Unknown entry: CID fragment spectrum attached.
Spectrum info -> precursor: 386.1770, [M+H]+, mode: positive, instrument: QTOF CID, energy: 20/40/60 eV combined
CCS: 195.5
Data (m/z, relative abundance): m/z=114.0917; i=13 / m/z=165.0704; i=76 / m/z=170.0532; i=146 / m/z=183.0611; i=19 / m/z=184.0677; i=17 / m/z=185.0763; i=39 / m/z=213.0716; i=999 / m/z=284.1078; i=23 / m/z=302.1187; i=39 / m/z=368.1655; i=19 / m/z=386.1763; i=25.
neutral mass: 385.1689
formula: C22H24FNO4
rdbe: 11
groups: carboxylic acid, amide, benzene ring, aryl fluoride
smiles: Cc1ccc(-c2ccc(C(=O)N(CCC(=O)O)C3CCOCC3)c(F)c2)cc1
